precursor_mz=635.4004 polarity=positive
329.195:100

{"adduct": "[2M+Na]+", "neutral_mass": "306.2056", "formula": "C16H26N4O2", "fragments": "329.195 C16H26N4NaO2+", "instrument": "Bruker timsTOF Pro 2", "collision_energy": "60 eV", "ccs": "251.9"}
